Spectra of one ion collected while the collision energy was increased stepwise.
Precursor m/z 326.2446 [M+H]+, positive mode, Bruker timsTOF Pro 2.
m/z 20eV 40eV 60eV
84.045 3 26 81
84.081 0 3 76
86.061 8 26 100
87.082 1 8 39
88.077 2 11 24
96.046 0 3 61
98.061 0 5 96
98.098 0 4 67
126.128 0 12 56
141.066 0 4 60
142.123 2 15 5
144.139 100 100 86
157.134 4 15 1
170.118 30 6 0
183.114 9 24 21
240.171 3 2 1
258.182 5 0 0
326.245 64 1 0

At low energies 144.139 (C8H18NO+) dominates the spectrum; 86.061 (C4H8NO+) does so at high energies.
What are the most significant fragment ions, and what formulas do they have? 183.114 C9H15N2O2+; 170.118 C9H16NO2+; 157.134 C8H17N2O+; 144.139 C8H18NO+; 142.123 C8H16NO+; 141.066 C6H9N2O2+; 126.128 C8H16N+; 98.098 C6H12N+. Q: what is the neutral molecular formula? C17H31N3O3. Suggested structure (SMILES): O1CCCN(C(=O)NCC2CC(=O)N(CCC)C2)CC1C(C)C.
